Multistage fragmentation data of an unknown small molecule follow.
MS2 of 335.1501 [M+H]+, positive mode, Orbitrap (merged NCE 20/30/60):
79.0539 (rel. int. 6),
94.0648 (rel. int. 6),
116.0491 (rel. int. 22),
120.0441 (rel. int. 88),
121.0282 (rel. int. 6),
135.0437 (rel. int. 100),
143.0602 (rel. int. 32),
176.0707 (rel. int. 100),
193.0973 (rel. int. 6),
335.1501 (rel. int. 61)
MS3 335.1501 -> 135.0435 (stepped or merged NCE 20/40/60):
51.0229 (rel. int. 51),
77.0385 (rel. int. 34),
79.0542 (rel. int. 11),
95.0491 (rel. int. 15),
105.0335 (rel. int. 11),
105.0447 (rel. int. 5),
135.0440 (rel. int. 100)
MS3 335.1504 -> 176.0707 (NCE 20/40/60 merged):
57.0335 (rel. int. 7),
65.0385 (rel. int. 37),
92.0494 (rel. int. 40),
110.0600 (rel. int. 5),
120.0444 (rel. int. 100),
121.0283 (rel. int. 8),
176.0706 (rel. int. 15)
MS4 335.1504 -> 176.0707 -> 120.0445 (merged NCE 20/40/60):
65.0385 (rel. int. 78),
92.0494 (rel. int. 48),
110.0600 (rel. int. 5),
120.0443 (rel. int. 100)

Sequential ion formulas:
C19H19N4O2+ -(C9H9N3)-> C10H10NO2+ -(C3H4O)-> C7H6NO+
1. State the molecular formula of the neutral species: C19H18N4O2
2. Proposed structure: CCC(=O)Nc1ccc(C(=O)NN=Cc2c[nH]c3ccccc23)cc1
